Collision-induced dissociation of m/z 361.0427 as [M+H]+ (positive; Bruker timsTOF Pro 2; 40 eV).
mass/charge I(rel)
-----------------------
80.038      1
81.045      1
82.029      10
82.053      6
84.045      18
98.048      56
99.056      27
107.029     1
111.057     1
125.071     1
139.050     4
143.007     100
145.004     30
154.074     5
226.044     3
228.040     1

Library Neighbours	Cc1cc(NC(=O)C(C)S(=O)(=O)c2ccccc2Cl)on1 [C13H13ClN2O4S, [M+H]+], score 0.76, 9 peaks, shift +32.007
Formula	C14H14ClFN2O4S
Fragments	139.050 C6H7N2O2+, 99.056 C4H7N2O+, 98.048 C4H6N2O+, 84.045 C4H6NO+, 82.053 C4H6N2+, 82.029 C4H4NO+
Groups	amide; sulfone; benzene ring; aryl fluoride; aryl chloride
Smiles	C(=O)(Nc1cc(C)no1)C(C)S(=O)(=O)Cc1c(F)cccc1Cl
